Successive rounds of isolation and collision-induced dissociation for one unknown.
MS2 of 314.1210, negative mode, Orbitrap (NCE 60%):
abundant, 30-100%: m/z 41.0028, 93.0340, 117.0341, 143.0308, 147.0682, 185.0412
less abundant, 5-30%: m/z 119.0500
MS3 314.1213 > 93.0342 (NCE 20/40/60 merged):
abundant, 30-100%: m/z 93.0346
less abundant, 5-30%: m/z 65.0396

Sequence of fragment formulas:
C15H18F2NO4- -(C9H13F2NO3)-> C6H5O-
adduct: [M-H]-
formula: C15H19F2NO4
smiles: O=C(O)CCCN1CCOC(c2ccc(OC(F)F)cc2)C1
